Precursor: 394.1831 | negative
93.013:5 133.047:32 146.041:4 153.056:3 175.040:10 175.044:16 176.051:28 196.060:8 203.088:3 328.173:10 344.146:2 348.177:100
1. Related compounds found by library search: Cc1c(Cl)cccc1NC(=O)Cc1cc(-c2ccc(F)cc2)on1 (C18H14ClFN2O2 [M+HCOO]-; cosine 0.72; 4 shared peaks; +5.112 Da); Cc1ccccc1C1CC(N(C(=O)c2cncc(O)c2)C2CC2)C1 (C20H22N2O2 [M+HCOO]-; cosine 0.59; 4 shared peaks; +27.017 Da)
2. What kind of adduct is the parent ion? [M+HCOO]-
3. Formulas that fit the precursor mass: C20H25F2NO2 (-1.3 ppm), C11H27F3N5O2P (-1.6 ppm), C13H22F3N7O (+3.2 ppm); 34 CHNOPSFCl formulas within 10 ppm
4. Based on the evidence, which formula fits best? C20H25F2NO2
5. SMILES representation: O=C(NC1CCOC2(CCCCC2)C1)C1CC1c1ccc(F)cc1F
6. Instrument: Bruker timsTOF Pro 2
7. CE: 40 eV
8. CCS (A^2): 199.1
